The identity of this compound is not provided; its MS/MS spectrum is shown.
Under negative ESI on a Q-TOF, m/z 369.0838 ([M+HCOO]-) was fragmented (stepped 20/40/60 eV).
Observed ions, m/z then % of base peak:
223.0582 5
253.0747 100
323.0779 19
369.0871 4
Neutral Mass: 324.0852
Precursor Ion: C14H17ClF3N2O4-
Formula: C13H16ClF3N2O2
Rdbe: 5
Groups: amide; alcohol; piperidine; trifluoromethyl; aryl chloride
Smiles: Cn1cc(Cl)cc1C(=O)N1CCCCC1C(O)C(F)(F)F
